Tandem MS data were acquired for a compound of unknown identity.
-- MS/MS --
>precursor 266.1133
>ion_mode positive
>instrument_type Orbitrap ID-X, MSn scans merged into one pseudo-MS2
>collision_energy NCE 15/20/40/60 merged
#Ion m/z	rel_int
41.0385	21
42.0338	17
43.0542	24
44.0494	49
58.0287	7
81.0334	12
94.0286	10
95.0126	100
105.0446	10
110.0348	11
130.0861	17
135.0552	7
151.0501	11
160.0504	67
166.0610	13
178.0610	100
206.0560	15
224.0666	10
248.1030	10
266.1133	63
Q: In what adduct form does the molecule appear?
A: [M+H]+
Q: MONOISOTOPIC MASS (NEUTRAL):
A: 265.1063
Q: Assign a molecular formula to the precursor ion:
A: C12H16N3O4+
Q: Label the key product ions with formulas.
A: 178.0610 C8H8N3O2+, 160.0504 C8H6N3O+, 130.0861 C6H12NO2+, 95.0126 C5H3O2+, 44.0494 C2H6N+, 43.0542 C3H7+, 42.0338 C2H4N+, 41.0385 C3H5+
Q: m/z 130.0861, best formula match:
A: C6H12NO2+
Q: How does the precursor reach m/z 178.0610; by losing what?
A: C4H8O2
Q: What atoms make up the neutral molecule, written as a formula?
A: C12H15N3O4
Q: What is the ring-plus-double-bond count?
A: 7
Q: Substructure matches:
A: amide; furan
Q: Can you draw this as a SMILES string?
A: CCCOCC(=O)NCc1noc(-c2ccco2)n1
